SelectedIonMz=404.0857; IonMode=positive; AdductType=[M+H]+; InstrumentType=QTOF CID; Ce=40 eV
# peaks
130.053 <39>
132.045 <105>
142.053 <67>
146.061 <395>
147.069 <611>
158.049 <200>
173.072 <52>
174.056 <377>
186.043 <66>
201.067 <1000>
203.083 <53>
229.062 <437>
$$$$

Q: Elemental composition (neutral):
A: C17H17N5O3S2
Q: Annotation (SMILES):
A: CCCSc1nnc(NC(=O)c2nn(-c3ccc(OC)cc3)ccc2=O)s1
